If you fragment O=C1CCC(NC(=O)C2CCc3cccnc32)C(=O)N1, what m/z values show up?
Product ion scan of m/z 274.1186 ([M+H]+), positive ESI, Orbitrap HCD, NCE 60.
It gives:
Major (over 30%)	118.0648
Moderate (5 to 30%)	91.0539 117.0570 146.0598
